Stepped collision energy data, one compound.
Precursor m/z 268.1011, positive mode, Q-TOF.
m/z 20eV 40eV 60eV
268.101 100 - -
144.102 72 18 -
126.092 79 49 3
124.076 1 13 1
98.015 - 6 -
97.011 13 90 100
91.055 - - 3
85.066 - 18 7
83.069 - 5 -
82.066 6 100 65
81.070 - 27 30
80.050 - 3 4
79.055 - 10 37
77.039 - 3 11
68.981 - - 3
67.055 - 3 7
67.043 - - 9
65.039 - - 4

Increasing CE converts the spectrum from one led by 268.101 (C13H18NO3S+) to one led by 97.011 (C5H5S+).
Question: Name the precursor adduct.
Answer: [M+H]+
Question: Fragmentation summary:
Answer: 144.102 C7H14NO2+; 126.092 C7H12NO+; 124.076 C7H10NO+; 97.011 C5H5S+; 85.066 C5H9O+; 82.066 C5H8N+; 81.070 C6H9+; 79.055 C6H7+
Question: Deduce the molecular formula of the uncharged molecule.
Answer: C13H17NO3S
Question: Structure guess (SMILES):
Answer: O=C(O)CCC1CCN(C(=O)Cc2ccsc2)C1
Question: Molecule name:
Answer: 3-{1-[2-(thiophen-3-yl)acetyl]pyrrolidin-3-yl}propanoic acid
